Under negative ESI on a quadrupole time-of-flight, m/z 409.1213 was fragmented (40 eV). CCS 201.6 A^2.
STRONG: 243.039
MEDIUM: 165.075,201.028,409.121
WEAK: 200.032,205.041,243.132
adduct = [M-H]-
formula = C20H21F3N2O2S
groups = amide, benzene ring, thiophene, trifluoromethyl
name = N-[4-acetamido-2-(trifluoromethyl)phenyl]-4H,5H,6H,7H,8H,9H-cycloocta[b]thiophene-2-carboxamide
smiles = CC(=O)Nc1ccc(NC(=O)c2cc3c(s2)CCCCCC3)c(C(F)(F)F)c1
